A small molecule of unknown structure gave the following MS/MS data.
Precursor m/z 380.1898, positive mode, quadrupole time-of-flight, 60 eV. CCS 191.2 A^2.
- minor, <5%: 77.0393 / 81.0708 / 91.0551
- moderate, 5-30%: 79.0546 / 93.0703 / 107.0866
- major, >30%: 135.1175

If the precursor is [M+H]+, then M = 380.1898 - 1.0073 = 379.1825 Da.
Of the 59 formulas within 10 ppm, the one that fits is C20H29NO4S (+2.1 ppm, RDBE 7).
Fragment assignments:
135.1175 C10H15+, loss of C10H15NO4S
107.0866 C8H11+, loss of C12H19NO4S
93.0703 C7H9+, loss of C13H21NO4S
91.0551 C7H7+, loss of C13H23NO4S
79.0546 C6H7+, loss of C14H23NO4S
77.0393 C6H5+, loss of C14H25NO4S; phenyl
These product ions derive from COc1ccc(C)cc1S(=O)(=O)NCCOC12CC3CC(CC(C3)C1)C2, molecular formula C20H29NO4S.
